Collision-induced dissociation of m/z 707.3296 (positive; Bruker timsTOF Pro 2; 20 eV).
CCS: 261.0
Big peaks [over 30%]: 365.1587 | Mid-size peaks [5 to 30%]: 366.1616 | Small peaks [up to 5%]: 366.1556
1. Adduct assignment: [2M+Na]+
2. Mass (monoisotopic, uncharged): 342.1692
3. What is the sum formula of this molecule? C18H22N4O3
4. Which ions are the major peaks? 365.1587 C18H22N4NaO3+
5. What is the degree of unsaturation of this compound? 10
